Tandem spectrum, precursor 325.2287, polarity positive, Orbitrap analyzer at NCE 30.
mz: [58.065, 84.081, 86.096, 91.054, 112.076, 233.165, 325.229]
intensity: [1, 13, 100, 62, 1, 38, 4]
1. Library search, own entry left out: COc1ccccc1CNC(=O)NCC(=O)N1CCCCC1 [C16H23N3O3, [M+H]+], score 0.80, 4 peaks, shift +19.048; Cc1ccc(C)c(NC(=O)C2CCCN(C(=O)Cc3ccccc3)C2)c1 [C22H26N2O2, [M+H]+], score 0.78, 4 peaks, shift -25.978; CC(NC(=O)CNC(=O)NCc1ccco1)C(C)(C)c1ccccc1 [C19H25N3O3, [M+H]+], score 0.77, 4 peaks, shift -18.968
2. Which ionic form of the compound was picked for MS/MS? [M]+
3. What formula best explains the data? C21H29N2O+
4. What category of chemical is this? Carboxylic acids and derivatives / Amino acids, peptides, and analogues
5. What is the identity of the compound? Denatonium
6. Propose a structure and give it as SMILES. c1ccc(C[N+](CC)(CC)CC(=O)Nc2c(C)cccc2C)cc1
